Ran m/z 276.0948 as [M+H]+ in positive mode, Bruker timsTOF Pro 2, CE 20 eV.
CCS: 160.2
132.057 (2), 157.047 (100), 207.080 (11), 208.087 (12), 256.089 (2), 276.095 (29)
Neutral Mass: 275.0870
Candidate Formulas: C14H11F2N3O (+1.8 ppm), C8H13N5O6 (+3.4 ppm), C6H15F2N5O3S (+4.2 ppm); 28 CHNOPSFCl formulas within 10 ppm
Formula: C14H11F2N3O
Fragments: 208.087 C13H10N3+, 157.047 C8H7F2O+
Smiles: c1ccc(CNc2cc(C#N)ccn2)cc1OC(F)F
Name: 2-({[3-(difluoromethoxy)phenyl]methyl}amino)pyridine-4-carbonitrile
